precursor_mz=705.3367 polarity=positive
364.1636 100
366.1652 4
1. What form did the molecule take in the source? [2M+Na]+
2. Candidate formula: C19H23N3O3
3. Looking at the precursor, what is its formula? C38H46N6NaO6+
4. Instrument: Bruker timsTOF Pro 2
5. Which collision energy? 20 eV
6. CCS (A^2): 264.5
